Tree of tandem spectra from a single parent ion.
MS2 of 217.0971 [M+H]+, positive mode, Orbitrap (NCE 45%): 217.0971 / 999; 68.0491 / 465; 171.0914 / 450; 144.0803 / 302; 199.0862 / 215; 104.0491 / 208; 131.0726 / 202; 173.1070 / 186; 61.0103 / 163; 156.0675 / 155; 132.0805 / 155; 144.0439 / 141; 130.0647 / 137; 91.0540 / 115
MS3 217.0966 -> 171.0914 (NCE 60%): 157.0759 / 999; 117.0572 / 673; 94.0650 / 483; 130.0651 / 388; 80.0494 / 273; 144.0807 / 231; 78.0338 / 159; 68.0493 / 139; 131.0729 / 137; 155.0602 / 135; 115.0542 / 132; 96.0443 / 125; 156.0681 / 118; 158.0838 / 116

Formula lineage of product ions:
C12H13N2O2+ -(CH2O2)-> C11H11N2+
Formula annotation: C12H12N2O2. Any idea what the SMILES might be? Cc1cc(C(=O)O)c(C)n1-c1ccccn1.
